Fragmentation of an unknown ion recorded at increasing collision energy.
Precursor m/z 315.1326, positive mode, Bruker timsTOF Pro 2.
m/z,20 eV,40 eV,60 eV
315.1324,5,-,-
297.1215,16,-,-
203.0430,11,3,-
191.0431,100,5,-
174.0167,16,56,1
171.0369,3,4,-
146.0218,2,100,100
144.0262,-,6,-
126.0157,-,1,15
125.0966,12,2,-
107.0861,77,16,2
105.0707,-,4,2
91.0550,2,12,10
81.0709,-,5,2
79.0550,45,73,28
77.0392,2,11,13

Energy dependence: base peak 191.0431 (C7H6F3N2O+) at low CE -> 146.0218 (C6H3F3N+) at high CE.
Adduct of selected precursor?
[M+H]+
Fragment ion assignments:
297.1215 C15H16F3N2O+; 203.0430 C8H6F3N2O+; 191.0431 C7H6F3N2O+; 174.0167 C7H3F3NO+; 146.0218 C6H3F3N+; 125.0966 C8H13O+; 107.0861 C8H11+
Anyone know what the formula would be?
C15H17F3N2O2
Output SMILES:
O=C(c1ncccc1C(F)(F)F)N1CCC(O)C12CCCC2
Structure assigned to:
1-[3-(trifluoromethyl)pyridine-2-carbonyl]-1-azaspiro[4.4]nonan-4-ol
